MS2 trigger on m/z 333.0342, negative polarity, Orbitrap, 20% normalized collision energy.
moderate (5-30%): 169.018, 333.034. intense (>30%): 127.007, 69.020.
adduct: [M-H]-
formula: C13H11ClN6OS
smiles: O=C(CC(c1ccsc1)n1cnnn1)Nc1ccc(Cl)cn1
